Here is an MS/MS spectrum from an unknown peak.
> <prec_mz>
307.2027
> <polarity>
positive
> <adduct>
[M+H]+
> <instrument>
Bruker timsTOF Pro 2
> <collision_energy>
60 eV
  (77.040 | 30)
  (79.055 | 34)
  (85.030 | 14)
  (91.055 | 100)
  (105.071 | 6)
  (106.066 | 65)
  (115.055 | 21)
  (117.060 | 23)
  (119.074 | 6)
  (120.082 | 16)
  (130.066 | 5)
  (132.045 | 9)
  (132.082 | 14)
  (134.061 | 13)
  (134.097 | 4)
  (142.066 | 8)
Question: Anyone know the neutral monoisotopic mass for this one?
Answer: 306.1943
Question: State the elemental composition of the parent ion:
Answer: C17H27N2O3+
Question: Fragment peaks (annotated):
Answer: 106.066 C7H8N+; 91.055 C7H7+; 79.055 C6H7+
Question: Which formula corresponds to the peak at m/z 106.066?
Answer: C7H8N+
Question: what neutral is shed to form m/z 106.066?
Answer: C10H19NO3
Question: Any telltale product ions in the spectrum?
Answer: 91.055 = benzyl/tropylium; 77.040 = phenyl
Question: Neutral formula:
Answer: C17H26N2O3
Question: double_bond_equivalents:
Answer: 6
Question: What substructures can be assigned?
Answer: amide; methoxy; tertiary amine; benzene ring; morpholine
Question: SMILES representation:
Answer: COCCC(=O)Nc1cccc(CN2CC(C)OC(C)C2)c1
Question: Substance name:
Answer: N-{3-[(2,6-dimethylmorpholin-4-yl)methyl]phenyl}-3-methoxypropanamide
